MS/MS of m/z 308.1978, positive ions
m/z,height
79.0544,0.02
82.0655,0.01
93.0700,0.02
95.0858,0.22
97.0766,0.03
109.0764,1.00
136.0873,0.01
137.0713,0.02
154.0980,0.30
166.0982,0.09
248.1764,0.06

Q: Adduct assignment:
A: [M+H]+
Q: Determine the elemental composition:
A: C16H25N3O3
Q: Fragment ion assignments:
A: 248.1764 C14H22N3O+; 166.0982 C8H12N3O+; 154.0980 C7H12N3O+; 109.0764 C6H9N2+; 97.0766 C5H9N2+; 95.0858 C7H11+
Q: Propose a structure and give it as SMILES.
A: COC(=O)C1(CNC(=O)Cn2nc(C)cc2C)CCCCC1
Q: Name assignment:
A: methyl 1-{[2-(3,5-dimethyl-1H-pyrazol-1-yl)acetamido]methyl}cyclohexane-1-carboxylate
Q: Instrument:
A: Bruker timsTOF Pro 2
Q: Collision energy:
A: 40 eV
Q: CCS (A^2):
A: 175.5
